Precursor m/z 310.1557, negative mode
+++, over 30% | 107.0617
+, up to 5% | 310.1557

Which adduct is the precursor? [M-H]-
Give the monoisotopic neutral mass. 311.1634
Formula: C18H21N3O2
Q: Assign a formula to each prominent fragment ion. 107.0617 C6H7N2-
What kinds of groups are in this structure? urea; benzene ring; pyridine
Structure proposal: c1ccc(C2OCCC2CNC(=O)Nc2ccnc(C)c2)cc1
MS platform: Bruker timsTOF Pro 2
Energy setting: 20 eV
Collision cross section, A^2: 182.0
